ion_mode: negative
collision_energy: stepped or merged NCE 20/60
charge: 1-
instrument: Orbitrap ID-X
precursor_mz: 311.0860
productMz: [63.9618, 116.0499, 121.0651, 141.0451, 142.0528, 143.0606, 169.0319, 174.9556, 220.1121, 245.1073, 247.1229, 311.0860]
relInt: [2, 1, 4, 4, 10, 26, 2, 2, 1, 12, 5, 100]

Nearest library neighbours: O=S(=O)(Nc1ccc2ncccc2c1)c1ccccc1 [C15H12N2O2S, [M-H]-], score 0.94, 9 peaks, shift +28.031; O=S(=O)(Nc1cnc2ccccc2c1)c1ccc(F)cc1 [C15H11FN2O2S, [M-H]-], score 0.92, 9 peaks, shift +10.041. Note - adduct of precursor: [M-H]-. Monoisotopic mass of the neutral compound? 312.0932. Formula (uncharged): C17H16N2O2S. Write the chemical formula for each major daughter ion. 143.0606 C9H7N2-; 142.0528 C9H6N2-; 141.0451 C9H5N2-. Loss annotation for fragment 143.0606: C8H8O2S. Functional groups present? sulfonamide; benzene ring; pyridine. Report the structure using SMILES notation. Cc1ccc(S(=O)(=O)Nc2cnc3ccccc3c2)cc1C.
